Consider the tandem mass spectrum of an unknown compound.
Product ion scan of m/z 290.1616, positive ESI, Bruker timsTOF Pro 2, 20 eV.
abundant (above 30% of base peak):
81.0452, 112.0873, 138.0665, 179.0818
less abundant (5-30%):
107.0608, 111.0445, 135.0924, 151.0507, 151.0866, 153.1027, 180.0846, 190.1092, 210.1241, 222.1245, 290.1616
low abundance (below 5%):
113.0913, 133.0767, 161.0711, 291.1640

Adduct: [M+H]+
Formula: C14H19N5O2
Smiles: CN(Cc1cc[nH]n1)C(=O)C1CCCOC1c1cn[nH]c1
Name: (2R,3R)-N-methyl-N-[(1H-pyrazol-3-yl)methyl]-2-(1H-pyrazol-4-yl)oxane-3-carboxamide
